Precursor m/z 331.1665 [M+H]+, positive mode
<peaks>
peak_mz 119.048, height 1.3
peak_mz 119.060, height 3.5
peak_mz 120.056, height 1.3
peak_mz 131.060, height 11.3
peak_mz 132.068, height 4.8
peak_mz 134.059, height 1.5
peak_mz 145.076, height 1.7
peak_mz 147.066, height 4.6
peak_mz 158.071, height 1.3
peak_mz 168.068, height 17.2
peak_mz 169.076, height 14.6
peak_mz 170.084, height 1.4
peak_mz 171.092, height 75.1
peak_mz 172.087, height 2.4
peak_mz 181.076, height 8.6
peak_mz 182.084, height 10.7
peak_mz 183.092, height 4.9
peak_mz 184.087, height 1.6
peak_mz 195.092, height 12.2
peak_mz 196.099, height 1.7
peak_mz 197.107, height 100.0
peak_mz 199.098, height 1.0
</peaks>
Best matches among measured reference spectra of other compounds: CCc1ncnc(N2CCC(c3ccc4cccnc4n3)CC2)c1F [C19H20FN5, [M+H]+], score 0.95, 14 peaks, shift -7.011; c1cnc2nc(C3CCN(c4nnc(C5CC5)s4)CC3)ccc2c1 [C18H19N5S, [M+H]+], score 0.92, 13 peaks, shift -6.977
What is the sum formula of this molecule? C19H18N6
RDB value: 14
Enter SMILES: c1cnc2nc(C3CCN(c4nccn5nccc45)CC3)ccc2c1
Known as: 2-(1-{pyrazolo[1,5-a]pyrazin-4-yl}piperidin-4-yl)-1,8-naphthyridine
MS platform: Orbitrap ID-X
CE: NCE 60
